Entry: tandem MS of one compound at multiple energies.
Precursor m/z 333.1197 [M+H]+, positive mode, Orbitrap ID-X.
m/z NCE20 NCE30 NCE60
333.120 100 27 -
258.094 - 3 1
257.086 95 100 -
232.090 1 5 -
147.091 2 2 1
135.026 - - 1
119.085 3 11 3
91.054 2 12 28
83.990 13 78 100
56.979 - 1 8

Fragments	257.086 C13H13N4S+, 119.085 C9H11+, 91.054 C7H7+
Formula	C16H20N4S2
Smiles	CCCSCc1nnc2sc(C(CC)c3ccccc3)nn12
Name	6-(1-phenylpropyl)-3-[(propylsulfanyl)methyl][1,2,4]triazolo[3,4-b][1,3,4]thiadiazole
